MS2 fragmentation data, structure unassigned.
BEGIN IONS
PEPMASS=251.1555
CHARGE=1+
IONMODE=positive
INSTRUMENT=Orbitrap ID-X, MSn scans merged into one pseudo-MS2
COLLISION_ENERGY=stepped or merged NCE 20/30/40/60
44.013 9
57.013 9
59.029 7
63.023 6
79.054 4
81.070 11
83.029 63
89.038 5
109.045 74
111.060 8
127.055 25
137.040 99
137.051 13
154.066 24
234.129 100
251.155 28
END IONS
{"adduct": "[M+H]+", "formula": "C14H19FN2O", "groups": "amide; primary amine; benzene ring; aryl fluoride", "smiles": "Cc1cc(F)cc(C(=O)NC2CCCC2CN)c1"}
